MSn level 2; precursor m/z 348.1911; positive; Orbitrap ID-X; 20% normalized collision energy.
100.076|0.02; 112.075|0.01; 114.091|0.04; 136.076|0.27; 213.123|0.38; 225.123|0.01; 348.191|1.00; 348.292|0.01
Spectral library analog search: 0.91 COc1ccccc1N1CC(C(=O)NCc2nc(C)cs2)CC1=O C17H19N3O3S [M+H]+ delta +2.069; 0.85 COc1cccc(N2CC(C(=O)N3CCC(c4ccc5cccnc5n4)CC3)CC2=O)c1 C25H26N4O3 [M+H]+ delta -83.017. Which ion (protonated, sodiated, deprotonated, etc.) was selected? [M+H]+. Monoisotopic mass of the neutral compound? 347.1845. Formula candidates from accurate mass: C13H26ClN7O2 (+0.5 ppm), C12H26N7O3P (+1.0 ppm), C18H25N3O4 (-2.0 ppm), C18H28ClF2NO (+3.1 ppm); 17 CHNOPSFCl formulas within 5 ppm. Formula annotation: C18H25N3O4. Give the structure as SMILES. COc1ccccc1N1CC(C(=O)NCC2CN(C)CCO2)CC1=O.
